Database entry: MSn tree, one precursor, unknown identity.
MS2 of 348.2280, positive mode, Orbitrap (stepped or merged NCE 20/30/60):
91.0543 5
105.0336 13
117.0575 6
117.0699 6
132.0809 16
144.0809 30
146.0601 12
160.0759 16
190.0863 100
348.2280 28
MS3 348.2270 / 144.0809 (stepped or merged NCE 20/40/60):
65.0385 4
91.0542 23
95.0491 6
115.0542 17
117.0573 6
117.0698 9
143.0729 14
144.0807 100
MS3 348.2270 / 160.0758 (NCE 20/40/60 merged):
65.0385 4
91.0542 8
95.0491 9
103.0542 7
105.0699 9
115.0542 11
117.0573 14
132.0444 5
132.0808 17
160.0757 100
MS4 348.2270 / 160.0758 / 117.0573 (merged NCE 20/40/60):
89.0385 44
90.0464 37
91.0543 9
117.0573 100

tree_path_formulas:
C19H30N3O3+, minus C9H20N2O3 gives C10H10N+
C19H30N3O3+, minus C9H20N2O2 gives C10H10NO+, minus C2H3O gives C8H7N+
1. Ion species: [M+H]+
2. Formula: C19H29N3O3
3. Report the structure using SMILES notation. CC(C)(O)CN1CCN(C(=O)c2ccccc2N2CCOCC2)CC1
